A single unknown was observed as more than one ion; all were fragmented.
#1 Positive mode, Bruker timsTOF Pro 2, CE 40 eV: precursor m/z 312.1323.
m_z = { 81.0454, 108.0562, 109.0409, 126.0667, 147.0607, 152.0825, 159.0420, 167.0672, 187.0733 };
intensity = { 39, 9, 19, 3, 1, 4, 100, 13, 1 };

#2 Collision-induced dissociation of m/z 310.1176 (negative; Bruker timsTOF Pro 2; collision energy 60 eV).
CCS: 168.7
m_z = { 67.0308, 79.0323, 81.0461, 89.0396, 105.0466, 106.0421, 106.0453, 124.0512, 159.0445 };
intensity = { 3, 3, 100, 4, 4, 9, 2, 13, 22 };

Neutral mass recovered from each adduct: 311.1250 from 312.1323 as [M+H]+, 311.1249 from 310.1176 as [M-H]-.
Formula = C15H16F3N3O
Fragments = from the [M+H]+ precursor, 167.0672 C10H9F2+, 159.0420 C8H6F3+, 152.0825 C7H10N3O+, 126.0667 C5H8N3O+, 109.0409 C5H5N2O+
Smiles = CC(Cc1ccc(C(F)(F)F)cc1)NC(=O)Cc1ncc[nH]1
